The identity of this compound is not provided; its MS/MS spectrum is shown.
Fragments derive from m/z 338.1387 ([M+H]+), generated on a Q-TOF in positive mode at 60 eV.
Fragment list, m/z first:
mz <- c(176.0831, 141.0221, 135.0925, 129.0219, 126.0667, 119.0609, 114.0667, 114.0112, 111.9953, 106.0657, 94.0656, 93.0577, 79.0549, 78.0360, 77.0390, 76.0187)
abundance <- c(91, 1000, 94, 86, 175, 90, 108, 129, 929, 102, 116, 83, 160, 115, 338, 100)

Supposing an [M+H]+ ion, M works out to 338.1387 - 1.0073 = 337.1314 Da.
Formula: C15H20ClN5O2, +2.6 ppm, RDBE 8 (one of 57 candidates at 10 ppm).
Fragment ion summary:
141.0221 C6H6ClN2+, loss of C9H15N3O2
126.0667 C5H8N3O+, loss of C10H13ClN2O
111.9953 C5H3ClN+, loss of C10H18N4O2
79.0549 C6H7+, loss of C9H14ClN5O2
77.0390 C6H5+, loss of C9H16ClN5O2
Solution: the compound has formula C15H20ClN5O2 and SMILES Cn1nc(C2CC(O)C(CNc3ccc(Cl)cn3)C2)n(C)c1=O.
